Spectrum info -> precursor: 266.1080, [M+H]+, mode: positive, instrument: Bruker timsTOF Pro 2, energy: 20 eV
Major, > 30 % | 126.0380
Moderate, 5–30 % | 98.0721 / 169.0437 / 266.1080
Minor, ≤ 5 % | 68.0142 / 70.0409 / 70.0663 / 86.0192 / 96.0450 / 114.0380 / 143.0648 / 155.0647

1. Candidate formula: C11H15N5OS
2. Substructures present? amide, thiazole
3. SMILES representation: O=C(NCc1nc(C)c(C)s1)c1cnnn1CC
